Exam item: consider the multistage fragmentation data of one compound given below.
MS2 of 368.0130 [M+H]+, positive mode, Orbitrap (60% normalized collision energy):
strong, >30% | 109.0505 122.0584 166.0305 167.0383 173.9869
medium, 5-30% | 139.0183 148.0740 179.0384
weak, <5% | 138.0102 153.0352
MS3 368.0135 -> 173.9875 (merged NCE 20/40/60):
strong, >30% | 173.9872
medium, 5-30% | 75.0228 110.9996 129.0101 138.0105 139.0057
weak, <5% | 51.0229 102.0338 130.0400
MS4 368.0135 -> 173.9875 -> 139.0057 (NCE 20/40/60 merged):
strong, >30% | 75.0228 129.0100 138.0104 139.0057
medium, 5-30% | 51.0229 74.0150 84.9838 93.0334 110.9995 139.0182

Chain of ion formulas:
C14H12Cl2N5OS+ -(C7H6N4OS)-> C7H6Cl2N+
From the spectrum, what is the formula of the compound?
C14H11Cl2N5OS
Structure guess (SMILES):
Cc1cc(SCC(=O)Nc2c(Cl)cccc2Cl)n2cnnc2n1
